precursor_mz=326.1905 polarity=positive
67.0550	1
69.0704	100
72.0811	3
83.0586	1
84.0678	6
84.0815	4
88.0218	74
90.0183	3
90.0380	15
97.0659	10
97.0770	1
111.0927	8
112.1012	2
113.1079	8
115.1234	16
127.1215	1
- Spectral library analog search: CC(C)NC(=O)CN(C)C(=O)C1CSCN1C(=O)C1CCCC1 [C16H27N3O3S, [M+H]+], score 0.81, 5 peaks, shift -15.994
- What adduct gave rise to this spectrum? [M+H]+
- Which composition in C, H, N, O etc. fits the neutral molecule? C16H27N3O2S
- Structure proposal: CCN1CCN(C(=O)C2CSCN2C(=O)C2CCCC2)CC1
- MS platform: Bruker timsTOF Pro 2
- Collision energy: 60 eV
- Collision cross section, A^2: 174.3
